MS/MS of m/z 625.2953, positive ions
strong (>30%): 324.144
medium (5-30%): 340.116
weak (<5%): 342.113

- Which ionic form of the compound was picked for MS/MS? [2M+Na]+
- Give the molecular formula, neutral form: C15H19N5O2
- Proposed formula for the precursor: C30H38N10NaO4+
- Major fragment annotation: 324.144 C15H19N5NaO2+
- Instrument: Bruker timsTOF Pro 2
- Energy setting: 20 eV
- CCS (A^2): 229.0
